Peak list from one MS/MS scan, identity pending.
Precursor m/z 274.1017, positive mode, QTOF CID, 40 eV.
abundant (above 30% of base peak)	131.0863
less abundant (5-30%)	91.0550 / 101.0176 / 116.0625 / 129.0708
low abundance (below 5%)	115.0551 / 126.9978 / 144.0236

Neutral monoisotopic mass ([M+H]+): 274.1017 - 1.0073 = 273.0944 Da
Formula: C14H15N3OS, +3.1 ppm, RDBE 9 (one of 27 candidates at 10 ppm).
Explained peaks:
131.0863 C10H11+, loss of C4H5N3OS
129.0708 C10H9+, loss of C4H7N3OS
116.0625 C9H8+, loss of C5H8N3OS
101.0176 C3H5N2S+, loss of C11H11NO
91.0550 C7H7+, loss of C7H9N3OS; benzyl/tropylium
The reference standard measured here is 1-(1,2,3,4-tetrahydronaphthalen-1-yl)-3-(1,3-thiazol-2-yl)urea, C14H15N3OS, O=C(Nc1nccs1)NC1CCCc2ccccc21.
